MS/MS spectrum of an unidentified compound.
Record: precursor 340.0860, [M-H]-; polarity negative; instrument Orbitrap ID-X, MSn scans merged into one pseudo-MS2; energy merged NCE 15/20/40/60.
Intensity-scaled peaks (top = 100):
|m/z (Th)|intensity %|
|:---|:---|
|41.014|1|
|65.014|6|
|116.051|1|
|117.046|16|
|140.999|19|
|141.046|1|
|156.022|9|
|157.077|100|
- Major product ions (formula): 157.077 C10H9N2-; 156.022 C7H7ClNO-; 117.046 C7H5N2-
- Neutral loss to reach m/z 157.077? C8H6ClNO2
- what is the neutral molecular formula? C18H16ClN3O2
- Ring/double-bond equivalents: 12
- SMILES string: COc1ccc(Cl)cc1NC(=O)Nc1cc(C)nc2ccccc12
